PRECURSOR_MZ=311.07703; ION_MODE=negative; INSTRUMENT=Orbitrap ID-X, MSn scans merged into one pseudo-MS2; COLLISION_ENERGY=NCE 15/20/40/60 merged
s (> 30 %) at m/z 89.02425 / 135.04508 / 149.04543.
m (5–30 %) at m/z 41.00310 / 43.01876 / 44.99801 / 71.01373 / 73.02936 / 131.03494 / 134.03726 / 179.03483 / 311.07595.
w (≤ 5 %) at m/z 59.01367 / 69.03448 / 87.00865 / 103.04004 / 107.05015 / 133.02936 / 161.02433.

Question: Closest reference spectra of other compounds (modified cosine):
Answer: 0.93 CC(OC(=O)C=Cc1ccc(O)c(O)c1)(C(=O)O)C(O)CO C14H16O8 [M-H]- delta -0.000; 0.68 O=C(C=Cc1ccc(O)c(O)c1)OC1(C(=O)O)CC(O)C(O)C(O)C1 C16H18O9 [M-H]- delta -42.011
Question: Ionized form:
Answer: [M-H]-
Question: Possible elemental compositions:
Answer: C14H16O8 (-0.7 ppm), C14H15F2N2O2P (+1.2 ppm), C11H16F3N2O3P (-2.4 ppm), C13H19F3OS2 (+4.4 ppm), C11H22ClN2O2PS (+4.8 ppm); 31 CHNOPSFCl formulas within 5 ppm
Question: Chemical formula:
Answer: C14H16O8
Question: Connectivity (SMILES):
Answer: CC(O)(C(=O)O)C(O)COC(=O)C=Cc1ccc(O)c(O)c1
Question: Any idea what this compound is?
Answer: 4-[(E)-3-(3,4-dihydroxyphenyl)prop-2-enoyl]oxy-2,3-dihydroxy-2-methylbutanoic acid
Question: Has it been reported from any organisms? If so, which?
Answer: Bidens pilosa
